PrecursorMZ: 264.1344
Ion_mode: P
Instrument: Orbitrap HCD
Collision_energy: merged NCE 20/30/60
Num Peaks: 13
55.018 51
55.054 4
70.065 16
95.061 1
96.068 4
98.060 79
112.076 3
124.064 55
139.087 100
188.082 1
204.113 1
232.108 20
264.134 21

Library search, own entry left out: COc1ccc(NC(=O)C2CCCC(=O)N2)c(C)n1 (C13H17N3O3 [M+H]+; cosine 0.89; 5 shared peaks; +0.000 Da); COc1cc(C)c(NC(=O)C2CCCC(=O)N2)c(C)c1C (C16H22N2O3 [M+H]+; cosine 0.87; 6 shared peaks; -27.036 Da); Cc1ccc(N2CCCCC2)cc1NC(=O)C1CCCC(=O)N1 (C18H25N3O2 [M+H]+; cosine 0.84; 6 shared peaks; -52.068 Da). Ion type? [M+H]+. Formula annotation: C13H17N3O3. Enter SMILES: COc1ncc(C)cc1NC(=O)C1CCCC(=O)N1.
